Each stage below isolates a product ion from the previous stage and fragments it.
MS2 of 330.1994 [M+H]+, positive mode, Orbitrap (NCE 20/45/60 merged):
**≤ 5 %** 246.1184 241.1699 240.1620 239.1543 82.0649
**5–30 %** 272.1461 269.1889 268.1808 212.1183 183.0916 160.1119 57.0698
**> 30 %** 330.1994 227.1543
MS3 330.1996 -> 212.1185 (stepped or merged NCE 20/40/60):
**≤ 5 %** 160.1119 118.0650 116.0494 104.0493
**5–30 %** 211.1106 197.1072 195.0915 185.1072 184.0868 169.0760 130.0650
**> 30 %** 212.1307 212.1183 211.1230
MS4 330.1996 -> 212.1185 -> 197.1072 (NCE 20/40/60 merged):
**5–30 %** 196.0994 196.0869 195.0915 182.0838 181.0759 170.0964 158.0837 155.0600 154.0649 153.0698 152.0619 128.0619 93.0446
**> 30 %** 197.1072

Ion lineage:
C19H28N3S+ -(C6H14S)-> C13H14N3+ -(HN)-> C13H13N2+
Give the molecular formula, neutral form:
C19H27N3S
Please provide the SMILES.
CCSC1=NC2(CCNCC2)N=C1c1ccc(C(C)(C)C)cc1
